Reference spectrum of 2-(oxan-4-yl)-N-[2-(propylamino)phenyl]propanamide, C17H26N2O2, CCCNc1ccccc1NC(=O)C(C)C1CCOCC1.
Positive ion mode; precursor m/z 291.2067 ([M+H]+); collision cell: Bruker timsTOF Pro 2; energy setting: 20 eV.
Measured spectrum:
>30%: 83.050 [C5H7O+]; 151.124 [C9H15N2+]; 291.208 [C17H27N2O2+] | 5-30%: 97.066 [C6H9O+]; 113.097 [C7H13O+]; 141.092 [C8H13O2+]; 273.197 [C17H25N2O+] | <5%: 95.086 [C7H11+]
